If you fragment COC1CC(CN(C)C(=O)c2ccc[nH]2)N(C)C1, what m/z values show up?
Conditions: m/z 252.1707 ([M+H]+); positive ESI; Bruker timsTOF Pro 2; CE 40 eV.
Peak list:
abundant, >30%	96.082; 128.108
less abundant, 5-30%	81.059; 94.030; 94.066
low abundance, <5%	79.055; 80.051; 82.066; 84.082; 85.066; 100.077
Ion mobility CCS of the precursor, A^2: 153.6
